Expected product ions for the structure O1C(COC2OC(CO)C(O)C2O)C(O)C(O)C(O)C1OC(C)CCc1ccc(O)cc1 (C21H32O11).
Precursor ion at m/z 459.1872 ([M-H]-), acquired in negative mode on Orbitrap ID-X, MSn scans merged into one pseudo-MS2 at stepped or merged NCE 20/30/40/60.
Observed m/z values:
peak_list <- data.frame(mz = c(55.019, 59.014, 71.014, 73.029, 83.014, 85.029, 101.024, 106.042, 113.024, 165.092, 327.143, 459.186),
  intensity = c(10, 32, 17, 8, 5, 12, 18, 16, 7, 100, 85, 30),
  annotation = c("C3H3O-", "C2H3O2-", "C3H3O2-", "C3H5O2-", "C4H3O2-", "C4H5O2-", "C4H5O3-", "C7H6O-", "C5H5O3-", "C10H13O2-", NA, "C21H31O11-"))
